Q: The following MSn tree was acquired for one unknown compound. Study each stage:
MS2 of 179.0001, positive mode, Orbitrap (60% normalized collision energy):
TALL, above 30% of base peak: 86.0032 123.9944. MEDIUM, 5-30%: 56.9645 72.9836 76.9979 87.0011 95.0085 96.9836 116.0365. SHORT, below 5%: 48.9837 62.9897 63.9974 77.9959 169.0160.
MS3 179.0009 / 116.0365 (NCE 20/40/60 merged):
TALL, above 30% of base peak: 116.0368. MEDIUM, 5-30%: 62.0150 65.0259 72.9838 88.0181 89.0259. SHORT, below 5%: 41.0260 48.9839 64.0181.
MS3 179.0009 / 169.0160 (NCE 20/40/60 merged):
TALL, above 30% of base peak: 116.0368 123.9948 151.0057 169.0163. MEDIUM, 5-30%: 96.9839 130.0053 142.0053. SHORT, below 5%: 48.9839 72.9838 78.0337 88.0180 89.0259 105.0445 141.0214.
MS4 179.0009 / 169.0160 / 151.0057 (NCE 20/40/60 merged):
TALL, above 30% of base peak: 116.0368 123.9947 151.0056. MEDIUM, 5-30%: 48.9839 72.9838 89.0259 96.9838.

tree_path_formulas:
C8H4ClN2O+, minus CClO gives C7H4N2+
Ionized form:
[M+H-H2O]+
Give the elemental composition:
C8H5ClN2O2
Candidate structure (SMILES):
O=C(O)c1ncn2cc(Cl)ccc12
